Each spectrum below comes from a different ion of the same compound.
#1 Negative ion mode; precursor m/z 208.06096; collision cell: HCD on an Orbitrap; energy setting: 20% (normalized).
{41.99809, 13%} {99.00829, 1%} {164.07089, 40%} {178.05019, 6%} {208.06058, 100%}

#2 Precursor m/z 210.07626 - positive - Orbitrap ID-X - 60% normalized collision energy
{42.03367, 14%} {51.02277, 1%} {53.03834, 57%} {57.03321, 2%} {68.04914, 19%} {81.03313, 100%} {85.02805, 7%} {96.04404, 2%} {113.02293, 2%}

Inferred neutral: 209.0682 from 208.06096 as [M-H]-, 209.0690 from 210.07626 as [M+H]+
{"formula": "C10H11NO4", "fragments": "from the [M-H]- precursor, 178.05019 C9H8NO3-, 164.07089 C9H10NO2-, 41.99809 CNO-", "smiles": "O=C(O)C1CC(=O)N(Cc2ccco2)C1"}
